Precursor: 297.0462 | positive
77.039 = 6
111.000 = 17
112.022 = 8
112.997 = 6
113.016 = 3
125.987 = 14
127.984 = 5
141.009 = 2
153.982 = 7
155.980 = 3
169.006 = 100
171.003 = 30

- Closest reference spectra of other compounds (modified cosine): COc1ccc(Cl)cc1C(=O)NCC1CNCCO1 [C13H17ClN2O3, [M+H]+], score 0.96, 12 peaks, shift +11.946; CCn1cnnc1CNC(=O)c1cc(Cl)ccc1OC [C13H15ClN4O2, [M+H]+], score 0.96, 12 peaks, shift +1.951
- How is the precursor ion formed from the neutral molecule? [M+H]+
- Which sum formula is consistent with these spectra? C13H13ClN2O2S
- Output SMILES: COc1ccc(Cl)cc1C(=O)NCc1nc(C)cs1
- Instrument: Bruker timsTOF Pro 2
- Collision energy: 40 eV
- Collision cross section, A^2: 167.0
